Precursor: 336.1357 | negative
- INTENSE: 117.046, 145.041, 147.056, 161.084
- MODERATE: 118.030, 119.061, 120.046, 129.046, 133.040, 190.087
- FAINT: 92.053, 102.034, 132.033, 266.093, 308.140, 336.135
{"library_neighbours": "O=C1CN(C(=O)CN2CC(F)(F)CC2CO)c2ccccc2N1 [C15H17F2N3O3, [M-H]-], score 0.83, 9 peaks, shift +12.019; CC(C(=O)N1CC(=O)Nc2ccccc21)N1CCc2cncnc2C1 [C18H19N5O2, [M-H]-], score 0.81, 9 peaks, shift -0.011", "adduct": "[M-H]-", "neutral_mass": "337.1426", "formula": "C19H19N3O3", "precursor_ion": "C19H18N3O3-", "fragments": "190.087 C11H12NO2-; 161.084 C10H11NO-; 147.056 C8H7N2O-; 145.041 C8H5N2O-; 129.046 C8H5N2-; 120.046 C7H6NO-; 118.030 C7H4NO-; 117.046 C7H5N2-", "groups": "amide, lactam, benzene ring", "smiles": "CCCC(=O)Nc1ccc(C(=O)N2CC(=O)Nc3ccccc32)cc1", "name": "N-[4-(3-oxo-1,2,3,4-tetrahydroquinoxaline-1-carbonyl)phenyl]butanamide", "instrument": "Bruker timsTOF Pro 2", "collision_energy": "40 eV", "ccs": "187.5"}
